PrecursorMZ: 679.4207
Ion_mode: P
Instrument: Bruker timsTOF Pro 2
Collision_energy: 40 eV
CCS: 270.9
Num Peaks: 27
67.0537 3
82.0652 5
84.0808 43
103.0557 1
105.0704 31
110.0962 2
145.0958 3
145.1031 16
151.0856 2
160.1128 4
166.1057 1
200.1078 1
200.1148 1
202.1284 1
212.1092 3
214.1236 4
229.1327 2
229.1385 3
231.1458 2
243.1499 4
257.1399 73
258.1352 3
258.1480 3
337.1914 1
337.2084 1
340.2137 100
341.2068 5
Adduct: [2M+H]+
Formula: C19H25N5O
Fragments: 340.2137 C19H26N5O+, 257.1399 C14H17N4O+, 145.1031 C11H13+, 105.0704 C8H9+, 84.0808 C5H10N+
Smiles: n1nn(C2CCNCC2)cc1C(=O)N(Cc1cccc(C)c1)C1CC1
